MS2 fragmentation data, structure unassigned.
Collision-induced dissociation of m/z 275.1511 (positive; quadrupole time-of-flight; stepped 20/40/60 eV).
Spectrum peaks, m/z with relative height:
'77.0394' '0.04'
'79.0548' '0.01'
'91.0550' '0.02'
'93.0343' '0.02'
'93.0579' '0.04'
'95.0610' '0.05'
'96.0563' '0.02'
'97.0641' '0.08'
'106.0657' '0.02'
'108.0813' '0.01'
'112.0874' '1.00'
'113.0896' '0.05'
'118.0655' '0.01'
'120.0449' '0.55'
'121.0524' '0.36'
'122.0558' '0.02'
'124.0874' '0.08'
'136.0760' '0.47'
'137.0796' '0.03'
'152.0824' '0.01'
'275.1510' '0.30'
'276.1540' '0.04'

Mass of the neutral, [M+H]+ basis: 275.1511 - 1.0073 = 274.1438 Da
Accurate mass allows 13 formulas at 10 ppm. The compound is C14H18N4O2 (+3.1 ppm, 8 rings plus double bonds).
Explaining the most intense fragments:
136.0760 C8H10NO+, loss of C6H9N3O
124.0874 C6H10N3+, loss of C8H9NO2
121.0524 C5H5N4+, loss of C9H14O2
120.0449 C7H6NO+, loss of C7H13N3O
112.0874 C5H10N3+, loss of C9H9NO2
These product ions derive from COc1ccccc1NCC(=O)Nc1cc(C)nn1C, molecular formula C14H18N4O2.
